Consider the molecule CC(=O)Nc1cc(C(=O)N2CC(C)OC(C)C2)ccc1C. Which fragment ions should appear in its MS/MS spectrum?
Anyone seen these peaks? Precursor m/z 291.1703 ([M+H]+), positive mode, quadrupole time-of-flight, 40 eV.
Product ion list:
77.0392 12
79.0547 19
103.0542 2
106.0656 20
107.0497 21
120.0815 7
134.0604 5
148.0764 71
176.0713 100
